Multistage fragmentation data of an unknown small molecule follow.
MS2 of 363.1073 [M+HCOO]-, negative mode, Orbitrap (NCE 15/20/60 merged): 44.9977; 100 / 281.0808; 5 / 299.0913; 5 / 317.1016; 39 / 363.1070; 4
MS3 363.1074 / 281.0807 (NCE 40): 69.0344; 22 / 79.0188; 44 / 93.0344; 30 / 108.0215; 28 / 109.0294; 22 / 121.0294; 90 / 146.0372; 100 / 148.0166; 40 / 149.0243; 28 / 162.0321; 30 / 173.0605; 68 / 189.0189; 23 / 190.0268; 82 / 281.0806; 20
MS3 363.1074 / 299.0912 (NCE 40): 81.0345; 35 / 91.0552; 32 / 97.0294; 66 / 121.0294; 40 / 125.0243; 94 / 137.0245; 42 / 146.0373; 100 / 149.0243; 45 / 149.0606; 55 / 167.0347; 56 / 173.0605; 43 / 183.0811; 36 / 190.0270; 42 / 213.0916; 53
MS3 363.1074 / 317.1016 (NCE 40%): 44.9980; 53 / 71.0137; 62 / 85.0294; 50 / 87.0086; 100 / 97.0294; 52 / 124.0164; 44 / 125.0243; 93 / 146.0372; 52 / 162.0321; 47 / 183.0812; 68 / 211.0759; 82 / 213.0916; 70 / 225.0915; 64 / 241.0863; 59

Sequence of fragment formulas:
C18H19O8-, minus CH6O4 gives C17H13O4-
C18H19O8-, minus CH4O3 gives C17H15O5-
C18H19O8-, minus CH2O2 gives C17H17O6-
Question: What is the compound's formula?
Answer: C17H18O6
Question: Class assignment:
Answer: Pyrans / Pyranones and derivatives
Question: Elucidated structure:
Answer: O=c1cc(CCc2ccccc2)oc2c1C(O)C(O)C(O)C2O
Question: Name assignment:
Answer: Agarotetrol
